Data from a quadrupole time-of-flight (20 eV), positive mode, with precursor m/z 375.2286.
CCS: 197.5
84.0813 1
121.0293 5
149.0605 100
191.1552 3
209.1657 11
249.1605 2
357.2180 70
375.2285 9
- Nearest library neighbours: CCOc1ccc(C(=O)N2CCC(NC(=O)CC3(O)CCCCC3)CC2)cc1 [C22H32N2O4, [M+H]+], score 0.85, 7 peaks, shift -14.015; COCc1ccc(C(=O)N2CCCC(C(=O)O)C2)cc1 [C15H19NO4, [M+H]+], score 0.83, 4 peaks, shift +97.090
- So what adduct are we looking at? [M+H]+
- So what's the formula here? C21H30N2O4
- Which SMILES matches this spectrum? C1CC(NC(=O)CC2(O)CCCC2)CCN1C(=O)c1ccc(OCC)cc1
